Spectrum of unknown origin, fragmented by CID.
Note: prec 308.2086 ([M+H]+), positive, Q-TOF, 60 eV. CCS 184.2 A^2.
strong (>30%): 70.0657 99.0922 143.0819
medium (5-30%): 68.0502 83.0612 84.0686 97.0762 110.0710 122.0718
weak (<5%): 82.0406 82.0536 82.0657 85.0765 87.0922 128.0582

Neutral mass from [M+H]+: 308.2086 - 1.0073 = 307.2013 Da.
The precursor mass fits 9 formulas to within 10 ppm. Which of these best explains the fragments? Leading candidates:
C15H25N5O2 +1.6 ppm, 100%
C12H26FN5O3 -2.1 ppm, 92%
C13H30N3O3P -3.8 ppm, 91%
C12H29N5O2S -9.4 ppm, 91%
C13H24F3N5 +9.6 ppm, 83%
C15H25N5O2 is favoured by the fragmentation data (+1.6 ppm; RDBE 6).
Top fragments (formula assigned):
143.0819 C6H11N2O2+, loss of C9H15N3
122.0718 C6H8N3+, loss of C9H18N2O2
110.0710 C5H8N3+, loss of C10H18N2O2
99.0922 C5H11N2+, loss of C10H15N3O2
97.0762 C5H9N2+, loss of C10H17N3O2
84.0686 C4H8N2+, loss of C11H18N3O2
83.0612 C4H7N2+, loss of C11H19N3O2
70.0657 C4H8N+, loss of C11H18N4O2
68.0502 C4H6N+, loss of C11H20N4O2
Formula C15H25N5O2 - structure CC(C)COC(=O)N1CCN(Cc2nc(C3CC3)n[nH]2)CC1.
